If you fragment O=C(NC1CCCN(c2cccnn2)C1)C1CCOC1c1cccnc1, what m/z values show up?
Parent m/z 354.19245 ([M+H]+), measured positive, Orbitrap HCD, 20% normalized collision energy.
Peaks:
TALL (> 30 %): 354.19238 | MEDIUM (5–30 %): 205.10849 | SHORT (≤ 5 %): 162.10265 179.12918
